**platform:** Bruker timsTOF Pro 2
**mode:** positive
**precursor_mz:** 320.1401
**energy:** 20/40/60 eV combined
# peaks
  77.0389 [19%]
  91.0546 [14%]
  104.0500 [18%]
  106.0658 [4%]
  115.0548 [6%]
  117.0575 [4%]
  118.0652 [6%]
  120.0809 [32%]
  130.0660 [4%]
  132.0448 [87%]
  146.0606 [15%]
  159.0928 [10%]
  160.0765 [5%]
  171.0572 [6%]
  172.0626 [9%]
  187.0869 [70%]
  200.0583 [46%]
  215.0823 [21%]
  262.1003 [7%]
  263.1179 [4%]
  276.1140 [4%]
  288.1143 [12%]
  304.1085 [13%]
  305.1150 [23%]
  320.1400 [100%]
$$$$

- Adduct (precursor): [M+H-CH3OH]+
- Formula: C20H21N3O3
- Candidate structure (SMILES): c1ccc(COC)cc1NC(=O)c1cn(C)nc1-c1ccccc1OC
